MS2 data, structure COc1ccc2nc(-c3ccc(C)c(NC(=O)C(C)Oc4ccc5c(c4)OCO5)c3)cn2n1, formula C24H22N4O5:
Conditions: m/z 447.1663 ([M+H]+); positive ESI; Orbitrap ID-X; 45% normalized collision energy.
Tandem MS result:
149.096[17]
159.092[35]
254.116[21]
281.103[20] [C15H13N4O2+]
295.119[100] [C16H15N4O2+]
309.134[25] [C17H17N4O2+]
